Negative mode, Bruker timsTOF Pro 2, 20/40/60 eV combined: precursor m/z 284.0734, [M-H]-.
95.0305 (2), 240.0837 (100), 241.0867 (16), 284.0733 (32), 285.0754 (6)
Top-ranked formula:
C16H12FNO3
Major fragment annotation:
240.0837 C15H11FNO-
In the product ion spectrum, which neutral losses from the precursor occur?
CO2 (carbon dioxide) to 240.0837
Substructures:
carboxylic acid; amide; benzene ring; aryl fluoride
Enter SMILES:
O=C(O)c1ccc2c(c1)CCN2C(=O)c1cccc(F)c1
